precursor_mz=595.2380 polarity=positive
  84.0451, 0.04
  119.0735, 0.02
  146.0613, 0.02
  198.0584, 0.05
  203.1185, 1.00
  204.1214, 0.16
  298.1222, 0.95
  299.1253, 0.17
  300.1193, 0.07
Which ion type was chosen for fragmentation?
[2M+H]+
What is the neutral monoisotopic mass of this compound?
297.1147
Assigned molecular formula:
C13H19N3O3S
In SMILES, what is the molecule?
CNS(=O)(=O)Cc1ccc(CNC(=O)N2CCC2)cc1
Identity:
N-({4-[(methylsulfamoyl)methyl]phenyl}methyl)azetidine-1-carboxamide
MS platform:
Bruker timsTOF Pro 2
Energy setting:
20/40/60 eV combined
Collision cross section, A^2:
222.6
